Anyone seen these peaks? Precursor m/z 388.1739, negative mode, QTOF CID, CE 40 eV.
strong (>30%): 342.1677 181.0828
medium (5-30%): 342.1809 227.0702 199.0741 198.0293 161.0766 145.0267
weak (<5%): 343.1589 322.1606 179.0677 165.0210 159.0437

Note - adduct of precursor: [M+HCOO]-. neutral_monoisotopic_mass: 343.1759. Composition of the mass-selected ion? C19H25F3NO4-. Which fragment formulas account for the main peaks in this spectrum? 342.1677 C18H23F3NO2-; 199.0741 C11H10F3-; 181.0828 C11H11F2-. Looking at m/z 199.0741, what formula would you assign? C11H10F3-. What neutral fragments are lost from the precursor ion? CH2O2 (formic acid from the adduct) to 342.1677. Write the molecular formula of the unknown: C18H24F3NO2. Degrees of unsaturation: 6. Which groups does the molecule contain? amide, benzene ring, trifluoromethyl. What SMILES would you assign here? CCC(Cc1ccc(C(F)(F)F)cc1)C(=O)NCC1CCCOC1.
